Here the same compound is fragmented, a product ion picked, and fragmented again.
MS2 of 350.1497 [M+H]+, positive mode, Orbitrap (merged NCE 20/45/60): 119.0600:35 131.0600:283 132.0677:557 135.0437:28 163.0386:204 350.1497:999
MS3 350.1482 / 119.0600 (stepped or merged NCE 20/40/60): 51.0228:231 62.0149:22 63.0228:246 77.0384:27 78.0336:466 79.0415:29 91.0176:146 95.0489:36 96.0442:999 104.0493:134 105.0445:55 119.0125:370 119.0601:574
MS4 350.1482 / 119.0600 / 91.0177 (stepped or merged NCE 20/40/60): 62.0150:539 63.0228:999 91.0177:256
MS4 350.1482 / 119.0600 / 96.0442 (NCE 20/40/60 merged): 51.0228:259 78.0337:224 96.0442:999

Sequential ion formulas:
C20H20N3O3+, minus C13H13NO3 gives C7H7N2+
Molecular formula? C20H19N3O3
Please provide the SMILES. COC(=O)c1ccc(C(=O)N(Cc2cnc3ccccn23)C2CC2)cc1
